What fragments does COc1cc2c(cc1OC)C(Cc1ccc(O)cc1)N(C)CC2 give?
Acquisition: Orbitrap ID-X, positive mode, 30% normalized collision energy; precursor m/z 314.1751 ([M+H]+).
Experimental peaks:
44.0494 7 C2H6N+
107.0490 100 C7H7O+
121.0646 10 C8H9O+
145.0649 19 C10H9O+
151.0754 20 C9H11O2+
177.0914 6 C11H13O2+
189.0913 34 C12H13O2+
206.1176 4 C12H16NO2+
252.1151 8 C17H16O2+
268.1096 6 C17H16O3+
271.1340 10 C17H19O3+
283.1338 56 C18H19O3+
314.1760 33 C19H24NO3+
